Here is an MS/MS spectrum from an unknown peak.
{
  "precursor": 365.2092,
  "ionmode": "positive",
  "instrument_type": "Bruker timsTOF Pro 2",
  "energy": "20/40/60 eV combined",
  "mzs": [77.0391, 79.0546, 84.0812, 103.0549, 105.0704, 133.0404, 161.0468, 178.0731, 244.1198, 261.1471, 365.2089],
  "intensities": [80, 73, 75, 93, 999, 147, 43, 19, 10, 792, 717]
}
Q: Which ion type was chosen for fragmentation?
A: [M+H]+
Q: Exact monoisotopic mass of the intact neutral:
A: 364.2012
Q: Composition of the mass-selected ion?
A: C20H25N6O+
Q: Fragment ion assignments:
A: 261.1471 C12H17N6O+; 105.0704 C8H9+; 103.0549 C8H7+
Q: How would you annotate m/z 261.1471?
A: C12H17N6O+
Q: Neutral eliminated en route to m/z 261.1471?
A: C8H8
Q: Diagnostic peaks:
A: 84.0812 = tetrahydropyridinium (piperidine type), 77.0391 = phenyl
Q: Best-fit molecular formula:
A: C20H24N6O
Q: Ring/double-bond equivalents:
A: 12
Q: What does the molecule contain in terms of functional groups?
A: amide; tertiary amine; benzene ring; pyridine; piperidine
Q: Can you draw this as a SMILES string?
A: c12ncc(C(=O)NC3CCN(C(C)c4ccccc4)CC3)cc1nnn2C
